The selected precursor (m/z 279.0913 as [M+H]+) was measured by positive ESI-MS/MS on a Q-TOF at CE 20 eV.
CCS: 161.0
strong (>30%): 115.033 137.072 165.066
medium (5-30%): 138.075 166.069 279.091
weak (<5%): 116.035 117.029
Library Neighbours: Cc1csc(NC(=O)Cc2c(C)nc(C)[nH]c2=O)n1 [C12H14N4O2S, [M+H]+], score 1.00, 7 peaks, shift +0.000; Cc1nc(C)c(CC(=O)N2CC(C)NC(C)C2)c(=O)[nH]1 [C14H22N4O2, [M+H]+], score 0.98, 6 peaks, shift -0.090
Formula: C12H14N4O2S
Smiles: Cc1nc(C)c(CC(=O)Nc2ncc(C)s2)c(=O)[nH]1
Name: 2-(2,4-dimethyl-6-oxo-1,6-dihydropyrimidin-5-yl)-N-(5-methyl-1,3-thiazol-2-yl)acetamide
